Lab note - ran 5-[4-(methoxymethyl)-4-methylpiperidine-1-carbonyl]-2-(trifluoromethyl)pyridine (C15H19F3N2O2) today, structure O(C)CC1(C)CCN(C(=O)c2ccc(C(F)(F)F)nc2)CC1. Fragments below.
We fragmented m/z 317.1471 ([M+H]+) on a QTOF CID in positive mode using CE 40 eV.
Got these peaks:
67.055 -> I=4 = C5H7+
93.071 -> I=2
95.086 -> I=12 = C7H11+
146.022 -> I=45 = C6H3F3N+
174.017 -> I=100 = C7H3F3NO+
Ion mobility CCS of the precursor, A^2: 174.2
